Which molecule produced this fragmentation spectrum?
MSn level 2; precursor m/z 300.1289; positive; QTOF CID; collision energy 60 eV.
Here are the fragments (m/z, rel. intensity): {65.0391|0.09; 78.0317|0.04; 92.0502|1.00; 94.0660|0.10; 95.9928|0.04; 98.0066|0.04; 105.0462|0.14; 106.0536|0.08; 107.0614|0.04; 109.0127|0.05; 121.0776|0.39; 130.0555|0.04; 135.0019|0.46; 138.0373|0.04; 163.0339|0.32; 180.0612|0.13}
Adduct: [M+H]+
Fragments: 180.0612 C8H10N3S+, 163.0339 C8H7N2S+, 135.0019 C6H3N2S+, 121.0776 C7H9N2+, 106.0536 C6H6N2+, 105.0462 C6H5N2+, 94.0660 C6H8N+, 92.0502 C6H6N+
Formula: C15H17N5S
Smiles: CCc1nc(NCc2ncccc2NC)c2ccsc2n1
